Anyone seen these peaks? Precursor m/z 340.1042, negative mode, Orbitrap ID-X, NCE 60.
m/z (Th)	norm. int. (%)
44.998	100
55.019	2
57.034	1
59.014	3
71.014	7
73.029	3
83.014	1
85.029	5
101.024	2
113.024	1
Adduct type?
[M+HCOO]-
Which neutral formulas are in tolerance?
C14H17NO6 (+1.4 ppm), C7H14F5N5O2 (-2.6 ppm), C8H18N5O5P (+4.9 ppm), C9H18ClF4N3O (-4.9 ppm); 15 CHNOPSFCl formulas within 5 ppm
Formula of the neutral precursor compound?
C14H17NO6
Can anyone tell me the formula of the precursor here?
C15H18NO8-
Major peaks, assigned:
85.029 C4H5O2-, 71.014 C3H3O2-, 44.998 CHO2-
Based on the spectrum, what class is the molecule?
Carbohydrates and carbohydrate conjugates
What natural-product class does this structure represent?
Amino acids and Peptides / Amino acid glycosides
Structural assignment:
N#CC(OC1OC(CO)C(O)C(O)C1O)c1ccccc1
Assigned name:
Prulaurasin
